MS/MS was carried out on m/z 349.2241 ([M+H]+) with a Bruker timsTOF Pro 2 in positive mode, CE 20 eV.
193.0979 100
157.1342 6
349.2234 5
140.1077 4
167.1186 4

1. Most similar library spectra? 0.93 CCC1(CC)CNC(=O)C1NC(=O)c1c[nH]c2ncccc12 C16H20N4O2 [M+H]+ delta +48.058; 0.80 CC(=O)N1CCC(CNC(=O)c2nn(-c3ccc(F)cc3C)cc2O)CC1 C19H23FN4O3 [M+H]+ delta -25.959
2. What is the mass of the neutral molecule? 348.2161
3. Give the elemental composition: C18H28N4O3
4. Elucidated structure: C(CN1CCCCCC1=O)NC(=O)NCc1ncc(C)c(OC)c1C
